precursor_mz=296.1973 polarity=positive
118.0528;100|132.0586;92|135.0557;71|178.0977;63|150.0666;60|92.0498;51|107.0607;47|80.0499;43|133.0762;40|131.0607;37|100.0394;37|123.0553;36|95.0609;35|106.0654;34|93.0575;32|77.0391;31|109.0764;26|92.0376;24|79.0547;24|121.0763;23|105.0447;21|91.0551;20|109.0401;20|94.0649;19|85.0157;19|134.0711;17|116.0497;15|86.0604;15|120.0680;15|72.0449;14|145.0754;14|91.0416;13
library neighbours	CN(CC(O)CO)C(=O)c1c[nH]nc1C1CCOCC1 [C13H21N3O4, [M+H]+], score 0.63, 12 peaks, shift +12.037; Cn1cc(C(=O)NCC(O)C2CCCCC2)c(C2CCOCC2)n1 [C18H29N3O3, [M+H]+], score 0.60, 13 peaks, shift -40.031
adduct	[M+H]+
neutral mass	295.1896
formula	C15H25N3O3
precursor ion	C15H26N3O3+
fragments	178.0977 C9H12N3O+, 135.0557 C7H7N2O+, 118.0528 C7H6N2+
smiles	C1(c2cnn(C)c2C(=O)N(CC)CC(OC)OC)CCC1
instrument	Bruker timsTOF Pro 2
collision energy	60 eV
ccs	169.5
